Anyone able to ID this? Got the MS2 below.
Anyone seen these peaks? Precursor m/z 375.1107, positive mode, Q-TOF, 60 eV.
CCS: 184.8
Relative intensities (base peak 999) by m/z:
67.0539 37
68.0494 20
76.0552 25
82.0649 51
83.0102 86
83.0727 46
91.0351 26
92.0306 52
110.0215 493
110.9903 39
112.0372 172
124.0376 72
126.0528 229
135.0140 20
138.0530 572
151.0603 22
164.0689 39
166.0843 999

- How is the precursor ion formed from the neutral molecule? [M+H]+
- What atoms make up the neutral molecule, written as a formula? C15H17F3N4O2S
- Molecular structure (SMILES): O=C(NCc1noc(-c2cccs2)n1)C1CCCN(CC(F)(F)F)C1
